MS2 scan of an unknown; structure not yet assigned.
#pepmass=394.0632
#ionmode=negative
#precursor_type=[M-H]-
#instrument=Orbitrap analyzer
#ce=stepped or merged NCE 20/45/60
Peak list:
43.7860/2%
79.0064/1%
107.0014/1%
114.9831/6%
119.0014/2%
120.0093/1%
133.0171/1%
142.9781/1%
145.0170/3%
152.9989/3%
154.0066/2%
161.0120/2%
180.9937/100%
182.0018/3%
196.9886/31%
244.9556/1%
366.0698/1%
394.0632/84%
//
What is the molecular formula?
C17H18ClN3O4S
Resolved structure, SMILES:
CC(C)N(Cc1ccccn1)S(=O)(=O)c1cc2c(cc1Cl)NC(=O)CO2
